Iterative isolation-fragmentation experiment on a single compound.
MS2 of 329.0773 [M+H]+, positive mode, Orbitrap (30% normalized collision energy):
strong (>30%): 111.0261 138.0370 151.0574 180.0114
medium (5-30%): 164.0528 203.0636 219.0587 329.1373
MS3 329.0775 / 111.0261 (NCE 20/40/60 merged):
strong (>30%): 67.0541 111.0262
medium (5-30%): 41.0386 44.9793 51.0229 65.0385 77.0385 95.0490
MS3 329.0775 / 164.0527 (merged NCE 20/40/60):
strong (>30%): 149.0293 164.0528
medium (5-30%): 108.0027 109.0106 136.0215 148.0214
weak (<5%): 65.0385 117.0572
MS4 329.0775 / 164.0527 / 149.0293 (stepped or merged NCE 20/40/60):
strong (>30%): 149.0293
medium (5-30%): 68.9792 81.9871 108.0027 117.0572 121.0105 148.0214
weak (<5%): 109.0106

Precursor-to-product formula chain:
C17H17N2OS2+, minus C11H10N2OS gives C6H7S+
C17H17N2OS2+, minus C8H7NOS gives C9H10NS+, minus CH3 gives C8H7NS+
1. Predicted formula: C17H16N2OS2
2. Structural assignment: O=C(c1nc2ccccc2s1)N(CCc1cccs1)C1CC1
